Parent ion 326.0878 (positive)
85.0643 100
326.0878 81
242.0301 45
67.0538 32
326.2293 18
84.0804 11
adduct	[M+H]+
candidate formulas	C12H15ClF3N3O2 (+0.1 ppm), C16H12FN5S (+2.4 ppm), C14H14F2N3O2P (+4.2 ppm); 33 CHNOPSFCl formulas within 5 ppm
formula	C12H15ClF3N3O2
groups	amide, pyrazole, trifluoromethyl, aryl chloride
smiles	N(CC1CCCO1)C(=O)Cn1nc(C(F)(F)F)c(Cl)c1C
instrument	Orbitrap ID-X
collision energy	20% (normalized)
